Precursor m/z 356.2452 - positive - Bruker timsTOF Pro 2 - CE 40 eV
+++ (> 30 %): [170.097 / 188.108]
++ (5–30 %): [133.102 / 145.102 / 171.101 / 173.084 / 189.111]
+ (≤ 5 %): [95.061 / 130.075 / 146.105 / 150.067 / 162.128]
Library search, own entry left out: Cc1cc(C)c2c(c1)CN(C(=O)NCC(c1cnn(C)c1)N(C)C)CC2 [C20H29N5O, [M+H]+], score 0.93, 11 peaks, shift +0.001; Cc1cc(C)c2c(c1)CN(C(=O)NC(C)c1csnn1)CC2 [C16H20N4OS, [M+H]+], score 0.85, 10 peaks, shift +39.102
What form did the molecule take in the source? [M+H]+
Chemical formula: C20H29N5O
The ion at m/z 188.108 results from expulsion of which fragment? C8H16N4
Structure, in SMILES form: Cc1cc(C)c2c(c1)CCN(C(=O)NCC(c1cnn(C)c1)N(C)C)C2
